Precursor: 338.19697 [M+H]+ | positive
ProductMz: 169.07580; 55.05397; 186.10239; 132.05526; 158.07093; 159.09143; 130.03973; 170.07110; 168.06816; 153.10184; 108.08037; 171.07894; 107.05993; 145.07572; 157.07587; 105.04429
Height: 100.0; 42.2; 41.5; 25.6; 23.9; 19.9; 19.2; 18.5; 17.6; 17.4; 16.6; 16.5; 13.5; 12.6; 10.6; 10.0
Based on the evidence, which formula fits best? C19H23N5O
Fragmentation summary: 186.10239 C11H12N3+, 170.07110 C10H8N3+, 169.07580 C11H9N2+, 159.09143 C10H11N2+, 158.07093 C9H8N3+, 132.05526 C7H6N3+, 130.03973 C7H4N3+, 55.05397 C4H7+
Annotated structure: C(#N)c1ncccc1N1CCC(COc2ccc(C(C)(C)C)nn2)C1
Instrument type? Orbitrap ID-X
CE: 60% (normalized)
